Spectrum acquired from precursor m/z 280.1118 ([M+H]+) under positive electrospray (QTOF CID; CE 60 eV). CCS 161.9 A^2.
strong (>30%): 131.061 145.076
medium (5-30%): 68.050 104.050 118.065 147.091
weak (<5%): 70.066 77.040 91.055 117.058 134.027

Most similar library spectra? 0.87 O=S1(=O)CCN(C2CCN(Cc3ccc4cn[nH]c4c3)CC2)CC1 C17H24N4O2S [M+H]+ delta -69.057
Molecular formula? C13H17N3O2S
Neutral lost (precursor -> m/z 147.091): C4H7NO2S
Which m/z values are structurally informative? 77.040 = phenyl, 70.066 = pyrrolinium (proline/pyrrolidine immonium)
Structural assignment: Cc1cc2ncn(S(=O)(=O)N3CCCC3)c2cc1C
